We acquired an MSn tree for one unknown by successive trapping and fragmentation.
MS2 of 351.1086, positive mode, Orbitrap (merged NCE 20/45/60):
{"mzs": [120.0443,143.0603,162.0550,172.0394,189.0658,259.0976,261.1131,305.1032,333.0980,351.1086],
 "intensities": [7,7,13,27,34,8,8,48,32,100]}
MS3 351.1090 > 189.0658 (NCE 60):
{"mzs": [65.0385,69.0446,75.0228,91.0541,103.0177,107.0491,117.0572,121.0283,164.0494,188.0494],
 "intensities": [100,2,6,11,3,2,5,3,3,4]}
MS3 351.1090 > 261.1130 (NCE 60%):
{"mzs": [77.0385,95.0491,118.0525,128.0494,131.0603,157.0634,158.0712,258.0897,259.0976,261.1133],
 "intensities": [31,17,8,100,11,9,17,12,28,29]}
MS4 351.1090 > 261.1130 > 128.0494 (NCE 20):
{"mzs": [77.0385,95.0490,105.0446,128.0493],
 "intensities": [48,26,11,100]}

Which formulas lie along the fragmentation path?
C18H15N4O4+ -(C2H2O4)-> C16H13N4+
1. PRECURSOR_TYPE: [M+H]+
2. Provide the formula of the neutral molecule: C18H14N4O4
3. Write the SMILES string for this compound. N(c1ccc(C(=O)O)cc1)c1ccnc(Nc2cccc(C(=O)O)c2)n1
